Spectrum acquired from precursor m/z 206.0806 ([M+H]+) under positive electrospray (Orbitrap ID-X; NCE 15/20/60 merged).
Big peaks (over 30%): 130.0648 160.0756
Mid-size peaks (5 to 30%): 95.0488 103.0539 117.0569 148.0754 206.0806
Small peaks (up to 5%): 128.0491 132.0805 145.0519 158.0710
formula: C11H11NO3
smiles: COc1cccc2[nH]cc(CC(=O)O)c12
